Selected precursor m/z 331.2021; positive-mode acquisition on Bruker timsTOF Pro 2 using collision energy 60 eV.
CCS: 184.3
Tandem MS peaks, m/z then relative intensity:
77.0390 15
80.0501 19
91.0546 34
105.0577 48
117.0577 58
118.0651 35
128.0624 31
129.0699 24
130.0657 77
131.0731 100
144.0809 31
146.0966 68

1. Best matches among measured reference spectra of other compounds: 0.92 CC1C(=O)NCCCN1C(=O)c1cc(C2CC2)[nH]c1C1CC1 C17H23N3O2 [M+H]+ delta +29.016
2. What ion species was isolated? [M+H]+
3. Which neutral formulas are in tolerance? C19H26N2O3 (+1.5 ppm), C9H24F2N8O3 (+2.7 ppm), C17H31O4P (-3.6 ppm), C17H25F3N2O (+8.9 ppm); 25 CHNOPSFCl formulas within 10 ppm
4. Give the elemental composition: C19H26N2O3
5. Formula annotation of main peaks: 146.0966 C10H12N+; 131.0731 C9H9N+; 130.0657 C9H8N+; 117.0577 C8H7N+; 105.0577 C7H7N+
6. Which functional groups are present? amide, alcohol
7. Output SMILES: O=C(NC1CC(O)C12CCOCC2)c1cc(C2CC2)[nH]c1C1CC1
